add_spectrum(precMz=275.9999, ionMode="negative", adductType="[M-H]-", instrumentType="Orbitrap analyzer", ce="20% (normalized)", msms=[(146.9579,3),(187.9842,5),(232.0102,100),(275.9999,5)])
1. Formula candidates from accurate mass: C11H10Cl2FNO2 (-0.3 ppm), C10H10ClFNO3P (+0.3 ppm), C9H11NO5S2 (-2.5 ppm), C9H3N5O6 (-4.2 ppm); 21 CHNOPSFCl formulas within 5 ppm
2. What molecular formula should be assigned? C9H11NO5S2
3. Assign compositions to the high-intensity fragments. 232.0102 C8H10NO3S2-; 187.9842 C6H6NO2S2-
4. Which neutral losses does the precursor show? CO2 (carbon dioxide) to 232.0102
5. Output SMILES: O=C(O)c1cc(S(=O)(=O)N2CCOCC2)cs1
